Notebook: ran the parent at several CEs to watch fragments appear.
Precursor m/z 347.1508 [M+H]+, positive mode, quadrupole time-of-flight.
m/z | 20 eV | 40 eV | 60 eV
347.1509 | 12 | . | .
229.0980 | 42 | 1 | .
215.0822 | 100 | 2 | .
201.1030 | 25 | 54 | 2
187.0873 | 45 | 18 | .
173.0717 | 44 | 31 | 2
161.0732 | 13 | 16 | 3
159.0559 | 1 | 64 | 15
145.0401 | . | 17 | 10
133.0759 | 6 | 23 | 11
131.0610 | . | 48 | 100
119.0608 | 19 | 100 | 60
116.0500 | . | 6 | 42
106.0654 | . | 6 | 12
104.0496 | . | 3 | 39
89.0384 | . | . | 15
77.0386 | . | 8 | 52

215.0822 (C12H11N2O2+) rules the low-energy spectrum, and 131.0610 (C8H7N2+) rules the high-energy one.
Which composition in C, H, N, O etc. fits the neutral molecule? C20H18N4O2. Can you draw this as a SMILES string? N#CCc1ccc(NC(=O)CCCc2nc(-c3ccccc3)no2)cc1.
